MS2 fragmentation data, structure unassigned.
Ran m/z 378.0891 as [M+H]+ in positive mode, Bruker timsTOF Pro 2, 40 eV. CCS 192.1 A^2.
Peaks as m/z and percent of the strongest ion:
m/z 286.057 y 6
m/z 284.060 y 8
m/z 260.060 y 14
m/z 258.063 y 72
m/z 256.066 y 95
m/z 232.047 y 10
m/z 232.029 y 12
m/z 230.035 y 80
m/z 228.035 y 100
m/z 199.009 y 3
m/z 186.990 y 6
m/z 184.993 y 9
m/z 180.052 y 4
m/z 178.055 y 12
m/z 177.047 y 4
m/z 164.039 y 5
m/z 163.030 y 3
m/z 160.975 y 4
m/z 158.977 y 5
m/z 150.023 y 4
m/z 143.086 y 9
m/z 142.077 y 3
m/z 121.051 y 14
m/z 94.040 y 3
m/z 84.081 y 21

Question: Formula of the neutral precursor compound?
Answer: C17H17Cl2N5O
Question: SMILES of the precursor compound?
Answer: CC(C(=O)N1CCC(c2c(Cl)cccc2Cl)CC1)n1cnc(C#N)n1
